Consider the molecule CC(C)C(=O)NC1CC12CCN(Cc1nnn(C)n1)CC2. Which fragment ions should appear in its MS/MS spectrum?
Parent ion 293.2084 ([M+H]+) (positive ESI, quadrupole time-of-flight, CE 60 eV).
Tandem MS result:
abundant (30-100%):
110.0972, 122.0975, 96.0813, 108.0814, 94.0658, 107.0740
less abundant (5-30%):
91.0547, 82.0660
Collision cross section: 171.1
